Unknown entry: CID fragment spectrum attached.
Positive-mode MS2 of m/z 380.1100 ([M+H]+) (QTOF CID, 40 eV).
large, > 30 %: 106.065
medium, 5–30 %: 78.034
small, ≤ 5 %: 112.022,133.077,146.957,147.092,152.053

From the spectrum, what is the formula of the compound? C17H21N3O3S2
Structure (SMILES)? CC(=O)NCc1ccc(S(=O)(=O)N(C2CC2)C(C)c2ccccn2)s1
